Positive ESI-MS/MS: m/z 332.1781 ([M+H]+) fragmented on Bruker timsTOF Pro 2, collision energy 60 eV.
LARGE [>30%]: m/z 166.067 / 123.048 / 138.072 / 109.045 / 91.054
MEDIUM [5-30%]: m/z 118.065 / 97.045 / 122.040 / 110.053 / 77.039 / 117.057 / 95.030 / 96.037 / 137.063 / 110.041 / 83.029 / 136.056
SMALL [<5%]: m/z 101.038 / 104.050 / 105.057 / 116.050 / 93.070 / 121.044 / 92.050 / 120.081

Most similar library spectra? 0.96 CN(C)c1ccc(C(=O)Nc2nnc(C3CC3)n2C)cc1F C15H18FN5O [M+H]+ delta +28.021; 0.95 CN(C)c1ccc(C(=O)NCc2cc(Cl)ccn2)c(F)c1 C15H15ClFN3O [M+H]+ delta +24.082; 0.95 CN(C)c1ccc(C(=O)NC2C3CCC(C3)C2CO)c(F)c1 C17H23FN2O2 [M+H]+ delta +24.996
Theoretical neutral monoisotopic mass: 331.1696
Suggest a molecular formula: C18H22FN3O2
Inferred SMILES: COc1c(C)cnc(CNC(=O)c2ccc(N(C)C)c(F)c2)c1C
